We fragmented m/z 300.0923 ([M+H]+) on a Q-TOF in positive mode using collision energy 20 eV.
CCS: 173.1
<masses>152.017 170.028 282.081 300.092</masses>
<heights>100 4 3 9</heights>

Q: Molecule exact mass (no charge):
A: 299.0841
Q: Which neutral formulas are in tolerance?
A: C13H18ClN3OS (-3.0 ppm), C14H13N5OS (+3.2 ppm), C16H14ClN3O (+8.3 ppm); 39 CHNOPSFCl formulas within 10 ppm
Q: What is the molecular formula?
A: C14H13N5OS
Q: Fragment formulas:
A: 152.017 C7H6NOS+
Q: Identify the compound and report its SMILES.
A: N#Cc1c(C2CC2)n[nH]c1NC(=O)c1csc(C2CC2)n1
